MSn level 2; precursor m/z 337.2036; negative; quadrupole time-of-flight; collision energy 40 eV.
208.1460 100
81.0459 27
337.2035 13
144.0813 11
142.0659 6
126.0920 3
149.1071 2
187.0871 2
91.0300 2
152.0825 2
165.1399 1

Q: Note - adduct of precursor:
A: [M-H]-
Q: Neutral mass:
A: 338.2107
Q: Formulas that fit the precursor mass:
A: C12H28ClFN8 (-0.2 ppm), C20H26N4O (+0.6 ppm), C13H31N4O4P (+7.6 ppm), C20H31FOS (+8.6 ppm); 25 CHNOPSFCl formulas within 10 ppm
Q: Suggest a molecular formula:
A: C20H26N4O
Q: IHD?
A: 10
Q: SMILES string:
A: Cn1cc(C(NC(=O)CCc2c[nH]c3ccccc23)C(C)(C)C)cn1
